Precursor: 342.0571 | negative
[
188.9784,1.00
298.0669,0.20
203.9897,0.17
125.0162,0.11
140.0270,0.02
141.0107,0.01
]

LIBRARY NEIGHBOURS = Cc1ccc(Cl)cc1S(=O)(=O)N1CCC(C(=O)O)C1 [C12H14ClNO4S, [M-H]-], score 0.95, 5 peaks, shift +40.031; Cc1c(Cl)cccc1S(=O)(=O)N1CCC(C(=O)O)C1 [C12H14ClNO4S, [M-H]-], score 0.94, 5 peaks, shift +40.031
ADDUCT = [M-H]-
CANDIDATE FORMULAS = C15H18ClNO4S (-0.4 ppm), C11H11F2N7O2S (-5.6 ppm), C11H22NO5PS2 (-9.7 ppm); 100 CHNOPSFCl formulas within 10 ppm
FORMULA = C15H18ClNO4S
FRAGMENTS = 298.0669 C14H17ClNO2S-; 203.9897 C7H7ClNO2S-; 188.9784 C7H6ClO2S-
SMILES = Cc1cc(S(=O)(=O)N2CC(C(=O)O)C(C3CC3)C2)ccc1Cl
INSTRUMENT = Bruker timsTOF Pro 2
COLLISION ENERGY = 40 eV
CCS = 175.4
